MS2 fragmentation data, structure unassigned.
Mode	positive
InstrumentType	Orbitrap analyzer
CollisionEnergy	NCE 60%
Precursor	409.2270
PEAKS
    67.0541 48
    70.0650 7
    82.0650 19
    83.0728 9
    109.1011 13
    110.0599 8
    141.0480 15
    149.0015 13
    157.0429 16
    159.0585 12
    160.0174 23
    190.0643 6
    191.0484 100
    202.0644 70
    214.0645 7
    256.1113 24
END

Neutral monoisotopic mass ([M+H]+): 409.2270 - 1.0073 = 408.2197 Da
Only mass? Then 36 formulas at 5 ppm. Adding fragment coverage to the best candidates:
C18H26F2N8O -0.1 ppm, 86%
C20H32N4O3S +0.5 ppm, 100%
C20H29F5N2O -0.7 ppm, 80%
C17H33FN4O4S -2.3 ppm, 100%
Candidate C20H32N4O3S preferred (+0.5 ppm, RDBE 7); candidates such as C17H33FN4O4S achieve the same coverage only with more heteroatom kinds.
Here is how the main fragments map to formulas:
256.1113 C11H18N3O2S+, loss of C9H15NO
202.0644 C7H12N3O2S+, loss of C13H21NO
191.0484 C6H11N2O3S+, loss of C14H22N2
160.0174 C4H6N3O2S+, loss of C16H27NO
157.0429 C6H9N2OS+, loss of C14H24N2O2
82.0650 C5H8N+, loss of C15H25N3O3S
67.0541 C5H7+, loss of C15H26N4O3S
The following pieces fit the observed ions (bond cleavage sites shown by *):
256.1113 *C1CCN(S(=O)(=O)c2cn(C(C)C)cn2)CC1
191.0484 *NC(=O)C1CCN(S(*)(=O)=O)CC1
82.0650 *C1CCN(*)CC1
Hit: N-[2-(CYCLOHEX-1-EN-1-YL)ETHYL]-1-{[1-(PROPAN-2-YL)-1H-IMIDAZOL-4-YL]SULFONYL}PIPERIDINE-4-CARBOXAMIDE, C20H32N4O3S, CC(C)n1cnc(S(=O)(=O)N2CCC(C(=O)NCCC3=CCCCC3)CC2)c1
